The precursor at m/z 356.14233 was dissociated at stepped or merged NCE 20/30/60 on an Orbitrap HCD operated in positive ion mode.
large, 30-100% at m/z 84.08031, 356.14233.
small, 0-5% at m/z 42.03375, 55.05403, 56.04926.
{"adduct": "[M+H]+", "formula": "C19H21N3O2S", "groups": "amide; phenol; tertiary amine; benzene ring; pyrrolidine; thiophene", "smiles": "O=C(CN1CCCC1)N1N=C(c2cccs2)CC1c1ccc(O)cc1"}
